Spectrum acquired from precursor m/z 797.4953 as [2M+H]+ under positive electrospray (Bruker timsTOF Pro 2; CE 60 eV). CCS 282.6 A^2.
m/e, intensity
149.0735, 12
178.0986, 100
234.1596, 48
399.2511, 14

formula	C21H30N6O2
precursor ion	C42H61N12O4+
fragments	399.2511 C21H31N6O2+, 234.1596 C13H20N3O+, 178.0986 C9H12N3O+
groups	lactam, urea, pyridine, pyrazole
smiles	C(C)(NC(=O)NCC1CC(=O)N(C(C)(C)C)C1c1cnn(C)c1)c1cccnc1
